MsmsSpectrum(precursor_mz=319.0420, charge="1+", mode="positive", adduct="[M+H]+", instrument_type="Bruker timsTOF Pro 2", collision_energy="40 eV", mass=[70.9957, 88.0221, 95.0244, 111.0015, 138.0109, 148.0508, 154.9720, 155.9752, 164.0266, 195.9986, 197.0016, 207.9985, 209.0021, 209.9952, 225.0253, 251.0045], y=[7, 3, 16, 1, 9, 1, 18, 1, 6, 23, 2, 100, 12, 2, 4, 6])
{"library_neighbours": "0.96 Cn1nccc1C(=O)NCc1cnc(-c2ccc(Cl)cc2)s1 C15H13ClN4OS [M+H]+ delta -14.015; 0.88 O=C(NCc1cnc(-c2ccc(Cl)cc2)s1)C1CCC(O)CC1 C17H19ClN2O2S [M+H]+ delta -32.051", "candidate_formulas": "C14H11ClN4OS (+1.6 ppm), C7H13F2N4O4PS (-5.0 ppm), C11H6F4N4O3 (-9.1 ppm); 91 CHNOPSFCl formulas within 10 ppm", "formula": "C14H11ClN4OS", "groups": "amide, benzene ring, pyrazole, thiazole, aryl chloride", "name": "N-{[2-(4-chlorophenyl)-1,3-thiazol-5-yl]methyl}-1H-pyrazole-3-carboxamide", "smiles": "O=C(NCc1cnc(-c2ccc(Cl)cc2)s1)c1cc[nH]n1"}
